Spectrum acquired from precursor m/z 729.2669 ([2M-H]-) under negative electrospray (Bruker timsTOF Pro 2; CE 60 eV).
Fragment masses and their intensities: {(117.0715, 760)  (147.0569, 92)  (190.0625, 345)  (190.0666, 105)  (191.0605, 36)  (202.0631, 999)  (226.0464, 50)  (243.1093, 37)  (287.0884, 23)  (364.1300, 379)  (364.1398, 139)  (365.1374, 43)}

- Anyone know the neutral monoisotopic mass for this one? 365.1376
- What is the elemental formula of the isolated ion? C40H37N6O8-
- Which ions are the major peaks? 364.1300 C20H18N3O4-, 202.0631 C10H8N3O2-, 117.0715 C9H9-
- Which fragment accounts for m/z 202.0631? C10H8N3O2-
- Elemental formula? C20H19N3O4
- In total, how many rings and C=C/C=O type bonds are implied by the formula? 13
- Notes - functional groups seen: carboxylic acid; amide; benzene ring; pyrrolidine; imidazole
- SMILES: C1(C(=O)O)CN(C(=O)c2ccc3[nH]c(=O)n(C)c3c2)CC1c1ccccc1
